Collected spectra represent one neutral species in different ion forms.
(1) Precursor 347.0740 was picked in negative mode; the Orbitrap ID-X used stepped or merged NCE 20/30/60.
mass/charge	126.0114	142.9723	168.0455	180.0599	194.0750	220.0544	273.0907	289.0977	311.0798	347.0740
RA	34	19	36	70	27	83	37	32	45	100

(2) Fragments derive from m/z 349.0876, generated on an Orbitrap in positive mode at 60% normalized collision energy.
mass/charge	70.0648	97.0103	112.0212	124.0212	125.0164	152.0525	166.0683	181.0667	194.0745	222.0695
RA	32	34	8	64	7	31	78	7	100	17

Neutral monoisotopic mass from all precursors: 348.0813 from 347.0740 as [M-H]-; 348.0803 from 349.0876 as [M+H]+.
Formula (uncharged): C16H17ClN4OS. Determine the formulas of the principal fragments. from the [M+H]+ precursor, 222.0695 C10H12N3OS+; 194.0745 C9H12N3S+; 181.0667 C8H11N3S+; 125.0164 C5H5N2S+; 70.0648 C4H8N+. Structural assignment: O=C(CSc1ccc(N2CCCC2)nn1)Nc1ccc(Cl)cc1. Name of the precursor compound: N~1~-(4-CHLOROPHENYL)-2-{[6-(1-PYRROLIDINYL)-3-PYRIDAZINYL]SULFANYL}ACETAMIDE.
